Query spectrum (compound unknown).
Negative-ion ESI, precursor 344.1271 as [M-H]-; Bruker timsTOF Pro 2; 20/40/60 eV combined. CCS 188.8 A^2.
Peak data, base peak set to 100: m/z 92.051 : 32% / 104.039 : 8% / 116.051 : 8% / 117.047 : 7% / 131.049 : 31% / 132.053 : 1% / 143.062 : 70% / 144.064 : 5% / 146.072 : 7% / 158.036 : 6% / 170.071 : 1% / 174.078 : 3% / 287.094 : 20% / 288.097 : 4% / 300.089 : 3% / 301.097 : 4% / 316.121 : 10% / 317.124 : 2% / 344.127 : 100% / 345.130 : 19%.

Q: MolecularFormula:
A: C18H15N7O
Q: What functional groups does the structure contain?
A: amide, benzene ring, pyrazole
Q: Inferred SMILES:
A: Cn1nnnc1-c1cccc(NC(=O)c2cnn(-c3ccccc3)c2)c1
